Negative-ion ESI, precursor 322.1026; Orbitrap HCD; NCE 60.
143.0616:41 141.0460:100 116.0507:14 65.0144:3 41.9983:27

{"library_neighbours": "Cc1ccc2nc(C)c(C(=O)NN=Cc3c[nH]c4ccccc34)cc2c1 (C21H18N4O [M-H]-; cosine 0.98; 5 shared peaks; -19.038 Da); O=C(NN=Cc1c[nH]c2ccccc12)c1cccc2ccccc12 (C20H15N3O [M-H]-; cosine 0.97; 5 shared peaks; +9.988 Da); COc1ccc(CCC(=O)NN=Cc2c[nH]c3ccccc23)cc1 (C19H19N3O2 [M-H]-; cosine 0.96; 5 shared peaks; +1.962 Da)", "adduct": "[M-H]-", "neutral_mass": "323.1092", "formula": "C18H17N3OS", "fragments": "143.0616 C9H7N2-, 141.0460 C9H5N2-, 116.0507 C8H6N-, 41.9983 CNO-", "rdbe": "12", "smiles": "O=C(NN=Cc1c[nH]c2ccccc12)c1csc2c1CCCC2", "name": "N'-(1H-indol-3-ylmethylene)-4,5,6,7-tetrahydro-1-benzothiophene-3-carbohydrazide"}
